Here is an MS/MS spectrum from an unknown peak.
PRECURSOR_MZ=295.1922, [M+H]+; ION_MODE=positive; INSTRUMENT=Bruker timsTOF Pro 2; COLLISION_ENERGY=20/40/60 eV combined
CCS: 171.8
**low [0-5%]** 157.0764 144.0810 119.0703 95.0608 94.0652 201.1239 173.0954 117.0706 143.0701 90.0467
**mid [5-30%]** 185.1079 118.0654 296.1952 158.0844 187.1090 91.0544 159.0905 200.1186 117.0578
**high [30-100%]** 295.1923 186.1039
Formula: C18H22N4
Smiles: Cc1nccn1-c1ccc(C(C)NCc2cccn2C)cc1
